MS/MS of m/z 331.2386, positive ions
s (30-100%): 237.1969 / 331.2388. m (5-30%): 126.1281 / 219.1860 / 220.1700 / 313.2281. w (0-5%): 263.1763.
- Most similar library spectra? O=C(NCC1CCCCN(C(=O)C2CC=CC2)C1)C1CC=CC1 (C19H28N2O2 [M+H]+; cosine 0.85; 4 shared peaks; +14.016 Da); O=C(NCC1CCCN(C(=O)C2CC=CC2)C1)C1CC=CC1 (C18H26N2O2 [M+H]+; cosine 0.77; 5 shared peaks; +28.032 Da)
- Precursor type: [M+H]+
- Exact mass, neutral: 330.2307
- Formula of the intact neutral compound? C20H30N2O2
- Groups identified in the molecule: amide
- Deduced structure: C1=CCC(C(=O)NCC2CCC(CNC(=O)C3CC=CC3)CC2)C1
- Instrument: Bruker timsTOF Pro 2
- CE: 20 eV
- CCS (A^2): 180.7
